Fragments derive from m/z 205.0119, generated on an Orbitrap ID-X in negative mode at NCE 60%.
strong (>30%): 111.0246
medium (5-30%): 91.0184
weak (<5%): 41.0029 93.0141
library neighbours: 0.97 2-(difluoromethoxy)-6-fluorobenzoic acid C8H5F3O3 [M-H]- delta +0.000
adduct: [M-H]-
formula: C8H5F3O3
groups: carboxylic acid; benzene ring; aryl fluoride
name: 2-(difluoromethoxy)-4-fluorobenzoic acid
smiles: O=C(O)c1ccc(F)cc1OC(F)F
